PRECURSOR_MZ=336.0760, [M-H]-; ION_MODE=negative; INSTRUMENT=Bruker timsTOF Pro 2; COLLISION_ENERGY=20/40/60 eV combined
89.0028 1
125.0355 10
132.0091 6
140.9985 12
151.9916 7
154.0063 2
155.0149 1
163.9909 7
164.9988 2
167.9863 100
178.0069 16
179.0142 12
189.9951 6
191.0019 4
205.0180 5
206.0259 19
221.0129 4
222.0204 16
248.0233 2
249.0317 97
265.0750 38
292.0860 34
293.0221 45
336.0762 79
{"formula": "C15H16ClN3O4", "smiles": "CCCOc1ccc(NC(=O)c2cc(C(=O)O)nn2C)cc1Cl", "name": "5-[(3-chloro-4-propoxyphenyl)carbamoyl]-1-methyl-1H-pyrazole-3-carboxylic acid"}
